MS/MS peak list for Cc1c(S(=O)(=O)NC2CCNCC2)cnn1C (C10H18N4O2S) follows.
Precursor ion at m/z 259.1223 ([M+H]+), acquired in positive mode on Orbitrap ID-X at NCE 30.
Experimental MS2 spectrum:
# mass;relative abundance;annotation
163.0535;4;C5H11N2O2S+
97.0758;8;C5H9N2+
84.0805;100;C5H10N+
56.0493;17;C3H6N+
55.0541;8;C4H7+
42.0337;2;C2H4N+
